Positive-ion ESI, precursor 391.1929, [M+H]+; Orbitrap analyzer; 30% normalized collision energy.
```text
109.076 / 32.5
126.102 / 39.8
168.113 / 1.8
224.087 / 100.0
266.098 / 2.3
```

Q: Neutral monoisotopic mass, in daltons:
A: 390.1856
Q: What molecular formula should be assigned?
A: C23H23FN4O
Q: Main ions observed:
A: 224.087 C15H11FN+, 126.102 C6H12N3+, 109.076 C6H9N2+
Q: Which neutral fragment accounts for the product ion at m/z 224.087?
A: C8H13N3O
Q: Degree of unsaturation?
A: 14
Q: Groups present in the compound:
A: amide; benzene ring; indole; pyrazole; aryl fluoride
Q: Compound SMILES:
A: Cn1cc(CCNC(=O)CCc2c(-c3ccccc3)[nH]c3ccc(F)cc23)cn1
